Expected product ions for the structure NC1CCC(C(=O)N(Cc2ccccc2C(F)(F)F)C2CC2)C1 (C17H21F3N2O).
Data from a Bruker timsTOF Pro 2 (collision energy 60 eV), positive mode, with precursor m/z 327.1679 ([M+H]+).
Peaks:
67.0544 15
69.0699 5
84.0809 10
109.0453 36
112.0765 8
136.0558 6
139.0359 4
159.0424 100
Collision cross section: 171.0
